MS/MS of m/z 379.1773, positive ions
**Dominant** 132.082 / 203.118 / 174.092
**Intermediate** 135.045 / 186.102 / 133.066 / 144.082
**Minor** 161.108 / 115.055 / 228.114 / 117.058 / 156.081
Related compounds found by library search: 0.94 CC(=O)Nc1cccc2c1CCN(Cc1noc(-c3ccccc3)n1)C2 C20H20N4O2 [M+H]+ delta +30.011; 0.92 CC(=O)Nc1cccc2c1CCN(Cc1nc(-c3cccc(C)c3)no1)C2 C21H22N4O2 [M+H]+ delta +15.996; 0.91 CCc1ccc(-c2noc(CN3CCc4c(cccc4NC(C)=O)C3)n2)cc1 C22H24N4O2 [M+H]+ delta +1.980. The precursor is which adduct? [M+H]+. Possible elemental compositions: C10H25ClF2N8O3 (-1.6 ppm), C21H22N4O3 (+2.2 ppm), C20H27ClF4 (-9.8 ppm); 88 CHNOPSFCl formulas within 10 ppm. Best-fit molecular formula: C21H22N4O3. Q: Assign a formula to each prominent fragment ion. 203.118 C12H15N2O+; 174.092 C11H12NO+; 132.082 C9H10N+. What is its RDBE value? 13. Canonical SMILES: COc1ccc(-c2nc(CN3CCc4c(cccc4NC(C)=O)C3)no2)cc1. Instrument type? Bruker timsTOF Pro 2. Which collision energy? 40 eV. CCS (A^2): 198.5.
